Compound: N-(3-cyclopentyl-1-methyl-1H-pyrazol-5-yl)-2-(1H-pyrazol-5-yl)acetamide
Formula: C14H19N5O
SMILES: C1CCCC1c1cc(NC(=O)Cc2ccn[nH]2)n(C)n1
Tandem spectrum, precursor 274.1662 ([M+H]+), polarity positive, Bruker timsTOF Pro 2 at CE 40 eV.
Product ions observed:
strong [over 30%] | 81.0449 [C4H5N2+]; 98.0720 [C4H8N3+]; 124.0513 [C5H6N3O+]; 166.1346 [C9H16N3+]; 192.1137 [C10H14N3O+]
weak [up to 5%] | 69.0699 [C5H9+]; 83.0607 [C4H7N2+]; 109.0395 [C5H5N2O+]
Collision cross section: 168.4
